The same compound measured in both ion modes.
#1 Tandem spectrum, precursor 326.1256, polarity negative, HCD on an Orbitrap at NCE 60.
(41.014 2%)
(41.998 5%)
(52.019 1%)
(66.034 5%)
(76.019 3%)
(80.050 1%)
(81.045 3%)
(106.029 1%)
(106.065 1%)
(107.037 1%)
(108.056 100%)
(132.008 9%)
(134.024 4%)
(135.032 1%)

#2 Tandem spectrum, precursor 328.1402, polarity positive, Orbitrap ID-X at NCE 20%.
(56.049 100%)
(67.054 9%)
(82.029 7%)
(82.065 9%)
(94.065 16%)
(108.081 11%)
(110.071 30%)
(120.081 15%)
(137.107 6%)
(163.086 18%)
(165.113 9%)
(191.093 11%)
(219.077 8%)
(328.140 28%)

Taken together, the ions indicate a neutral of 327.1329 from 326.1256 as [M-H]-, 327.1329 from 328.1402 as [M+H]+.
formula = C16H17N5O3
fragments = from the [M-H]- precursor, 81.045 C4H5N2-, 66.034 C4H4N-, 41.998 CNO-
smiles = O=C(Nc1ccc2c(c1)OCO2)N1CC(n2cc(C3CC3)nn2)C1
